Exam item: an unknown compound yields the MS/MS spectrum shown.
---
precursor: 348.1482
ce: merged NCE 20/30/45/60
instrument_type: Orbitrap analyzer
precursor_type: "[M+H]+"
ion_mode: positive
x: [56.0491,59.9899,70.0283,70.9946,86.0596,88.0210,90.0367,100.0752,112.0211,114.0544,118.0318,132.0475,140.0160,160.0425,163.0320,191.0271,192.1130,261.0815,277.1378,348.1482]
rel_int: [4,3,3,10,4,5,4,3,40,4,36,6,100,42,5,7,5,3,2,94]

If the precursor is [M+H]+, then M = 348.1482 - 1.0073 = 347.1409 Da.
Formula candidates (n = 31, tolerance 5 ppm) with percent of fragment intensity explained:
C11H22ClN9S +0.5 ppm, 64%
C15H25NO6S +1.9 ppm, 94%
C16H21N5O2S -1.9 ppm, 99%
Consensus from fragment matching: C16H21N5O2S (-1.9 ppm error, RDBE 9).
Assign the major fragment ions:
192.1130 C10H14N3O+, loss of C6H8N2OS
140.0160 C6H6NOS+, loss of C10H16N4O
112.0211 C5H6NS+, loss of C11H16N4O2
86.0596 C4H8NO+, loss of C12H14N4OS
56.0491 C3H6N+, loss of C13H16N4O2S
Assign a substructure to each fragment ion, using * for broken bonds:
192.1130 *Cc1cc(C)nc(N2CCOCC2)n1
140.0160 *C(=O)c1sc(C)nc1C
112.0211 *c1sc(C)nc1C
86.0596 *N1CCOCC1
It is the C16H21N5O2S compound drawn as Cc1cc(CNC(=O)c2sc(C)nc2C)nc(N2CCOCC2)n1.
